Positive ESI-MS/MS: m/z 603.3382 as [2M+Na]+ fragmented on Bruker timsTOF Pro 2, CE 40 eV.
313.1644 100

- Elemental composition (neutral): C15H22N4O2
- Major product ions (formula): 313.1644 C15H22N4NaO2+
